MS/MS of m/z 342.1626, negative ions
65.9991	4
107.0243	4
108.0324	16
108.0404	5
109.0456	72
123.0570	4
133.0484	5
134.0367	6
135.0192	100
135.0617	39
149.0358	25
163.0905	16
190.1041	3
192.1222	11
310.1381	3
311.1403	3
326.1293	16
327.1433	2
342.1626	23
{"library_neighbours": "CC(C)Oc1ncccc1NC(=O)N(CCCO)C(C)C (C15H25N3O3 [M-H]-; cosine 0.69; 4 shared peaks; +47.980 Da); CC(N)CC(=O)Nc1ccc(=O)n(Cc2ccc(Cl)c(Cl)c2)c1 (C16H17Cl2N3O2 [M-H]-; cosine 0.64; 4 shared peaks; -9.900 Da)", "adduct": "[M-H]-", "neutral_mass": "343.1696", "formula": "C19H22FN3O2", "fragments": "326.1293 C18H17FN3O2-, 149.0358 C7H5N2O2-, 135.0617 C9H8F-, 135.0192 C6H3N2O2-, 109.0456 C7H6F-, 108.0324 C5H4N2O-, 107.0243 C5H3N2O-, 65.9991 C3NO-", "groups": "methoxy, urea, benzene ring, pyridine, piperidine, aryl fluoride", "smiles": "COc1ncccc1NC(=O)N1CCC(Cc2cccc(F)c2)CC1", "instrument": "Bruker timsTOF Pro 2", "collision_energy": "40 eV", "ccs": "191.5"}
